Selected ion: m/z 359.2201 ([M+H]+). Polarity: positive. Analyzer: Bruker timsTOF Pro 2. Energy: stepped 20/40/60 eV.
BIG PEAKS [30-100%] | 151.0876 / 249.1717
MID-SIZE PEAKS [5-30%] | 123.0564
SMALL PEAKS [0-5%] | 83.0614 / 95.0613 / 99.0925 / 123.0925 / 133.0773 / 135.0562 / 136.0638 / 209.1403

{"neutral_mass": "358.2117", "formula": "C18H26N6O2", "precursor_ion": "C18H27N6O2+", "fragments": "249.1717 C13H21N4O+, 151.0876 C8H11N2O+, 133.0773 C8H9N2+, 123.0925 C7H11N2+, 123.0564 C6H7N2O+, 99.0925 C5H11N2+", "groups": "amide, tertiary amine, piperazine, pyrazole", "smiles": "Cc1n[nH]c(C(C)C)c1C(=O)N1CCN(C)C(c2nc(C3CC3)no2)C1"}
